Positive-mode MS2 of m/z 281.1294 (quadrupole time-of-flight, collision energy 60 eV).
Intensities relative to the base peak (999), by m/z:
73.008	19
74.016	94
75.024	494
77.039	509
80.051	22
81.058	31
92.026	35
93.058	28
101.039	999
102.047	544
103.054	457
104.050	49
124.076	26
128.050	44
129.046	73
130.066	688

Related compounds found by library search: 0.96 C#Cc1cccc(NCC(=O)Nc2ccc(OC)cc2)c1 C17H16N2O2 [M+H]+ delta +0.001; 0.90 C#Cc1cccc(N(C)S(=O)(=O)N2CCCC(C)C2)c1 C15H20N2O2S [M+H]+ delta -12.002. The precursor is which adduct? [M+H]+. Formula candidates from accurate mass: C17H16N2O2 (+3.4 ppm), C9H17F5N2O2 (+3.9 ppm), C11H18F2N2O4 (-4.8 ppm); 23 CHNOPSFCl formulas within 10 ppm. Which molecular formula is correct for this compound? C17H16N2O2. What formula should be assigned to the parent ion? C17H17N2O2+. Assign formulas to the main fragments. 130.066 C9H8N+; 102.047 C8H6+; 101.039 C8H5+. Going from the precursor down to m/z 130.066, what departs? C8H9NO2. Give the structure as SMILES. C#Cc1cccc(NCC(=O)Nc2cccc(OC)c2)c1.
